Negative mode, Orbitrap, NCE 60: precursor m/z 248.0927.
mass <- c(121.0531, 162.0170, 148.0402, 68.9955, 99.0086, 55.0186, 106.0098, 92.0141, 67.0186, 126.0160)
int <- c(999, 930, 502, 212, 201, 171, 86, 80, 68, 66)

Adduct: [M-H]-
Formula: C13H15NO4
Fragments: 148.0402 C8H6NO2-, 121.0531 C7H7NO-, 99.0086 C4H3O3-
Smiles: COc1ccc(C)cc1N1CC(C(=O)O)CC1=O
